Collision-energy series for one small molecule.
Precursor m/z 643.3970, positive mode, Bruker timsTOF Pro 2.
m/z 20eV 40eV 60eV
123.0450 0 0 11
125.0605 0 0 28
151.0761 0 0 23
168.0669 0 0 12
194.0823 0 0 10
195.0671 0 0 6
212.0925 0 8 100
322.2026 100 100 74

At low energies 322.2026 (C18H28NO4+) dominates the spectrum; 212.0925 (C10H14NO4+) does so at high energies.
Which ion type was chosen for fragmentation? [2M+H]+
For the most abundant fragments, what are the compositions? 322.2026 C18H28NO4+; 212.0925 C10H14NO4+; 194.0823 C10H12NO3+; 168.0669 C8H10NO3+; 151.0761 C9H11O2+; 125.0605 C7H9O2+; 123.0450 C7H7O2+
Formula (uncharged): C18H27NO4
In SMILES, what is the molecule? COc1ccc(C(=O)NC2CCCCCCC2)cc1OCCO
Structure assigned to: N-cyclooctyl-3-(2-hydroxyethoxy)-4-methoxybenzamide
